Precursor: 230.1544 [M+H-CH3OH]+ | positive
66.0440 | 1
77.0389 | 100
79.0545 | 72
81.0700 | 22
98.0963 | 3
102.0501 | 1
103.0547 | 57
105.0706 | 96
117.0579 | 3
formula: C16H23NO2
fragments: 105.0706 C8H9+; 79.0545 C6H7+; 77.0389 C6H5+
diagnostic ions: 77.0389 = phenyl
groups: amide; methoxy; benzene ring
name: N-(2-methoxycyclohexyl)-2-phenylpropanamide
smiles: COC1CCCCC1NC(=O)C(C)c1ccccc1
instrument: Bruker timsTOF Pro 2
collision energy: 60 eV
ccs: 152.2
